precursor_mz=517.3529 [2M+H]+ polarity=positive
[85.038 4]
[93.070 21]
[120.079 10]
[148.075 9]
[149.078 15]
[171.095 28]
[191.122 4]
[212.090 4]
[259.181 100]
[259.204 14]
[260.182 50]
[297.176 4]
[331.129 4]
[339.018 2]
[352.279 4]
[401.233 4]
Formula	C16H22N2O
Fragments	259.181 C16H23N2O+; 148.075 C9H10NO+; 120.079 C8H10N+; 93.070 C7H9+
Groups	amide, secondary amine, benzene ring
Smiles	CNC(=O)c1ccc(CNC23CCCCC2C3)cc1
Instrument	Bruker timsTOF Pro 2
Collision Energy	stepped 20/40/60 eV
Ccs	227.2
